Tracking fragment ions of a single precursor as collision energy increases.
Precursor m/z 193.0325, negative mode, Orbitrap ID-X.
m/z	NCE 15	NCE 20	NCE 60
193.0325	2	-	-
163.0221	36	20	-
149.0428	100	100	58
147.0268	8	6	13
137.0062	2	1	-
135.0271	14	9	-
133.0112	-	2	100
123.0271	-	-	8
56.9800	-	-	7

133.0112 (C8H5S-) becomes the base peak at high energy, while 149.0428 (C9H9S-) holds that role at low energy.
What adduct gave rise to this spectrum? [M-H]-. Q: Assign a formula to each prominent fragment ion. 163.0221 C9H7OS-, 149.0428 C9H9S-, 147.0268 C9H7S-, 135.0271 C8H7S-, 133.0112 C8H5S-. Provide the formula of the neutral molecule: C10H10O2S. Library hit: Thiochroman-4-carboxylic Acid. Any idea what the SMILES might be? S1CCC(C(=O)O)c2ccccc21.
